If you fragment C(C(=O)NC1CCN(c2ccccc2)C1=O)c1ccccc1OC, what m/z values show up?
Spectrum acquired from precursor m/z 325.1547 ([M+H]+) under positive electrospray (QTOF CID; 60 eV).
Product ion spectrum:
77.040 9
79.055 3
91.055 100
93.070 4
104.050 8
106.066 70
117.058 4
121.066 15
132.081 4
159.092 2
160.077 4
CCS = 177.0
